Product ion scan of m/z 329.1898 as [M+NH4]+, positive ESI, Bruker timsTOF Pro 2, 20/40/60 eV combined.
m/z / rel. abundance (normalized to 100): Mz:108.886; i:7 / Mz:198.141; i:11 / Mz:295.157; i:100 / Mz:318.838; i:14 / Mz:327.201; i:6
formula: C16H25NO3S
smiles: C1(NS(=O)(=O)c2cccc(C(C)C)c2)CCCC1(C)CO
